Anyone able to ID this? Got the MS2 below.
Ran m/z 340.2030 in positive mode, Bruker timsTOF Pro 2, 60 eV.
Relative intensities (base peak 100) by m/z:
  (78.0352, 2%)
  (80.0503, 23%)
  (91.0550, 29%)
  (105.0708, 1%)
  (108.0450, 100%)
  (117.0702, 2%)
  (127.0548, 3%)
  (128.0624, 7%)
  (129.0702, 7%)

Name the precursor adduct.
[M+H]+
Identify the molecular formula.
C20H25N3O2
Write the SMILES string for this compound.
c1ccc(C(=O)N2CCN(C(=O)CCCc3ccccc3)CC2)n1C
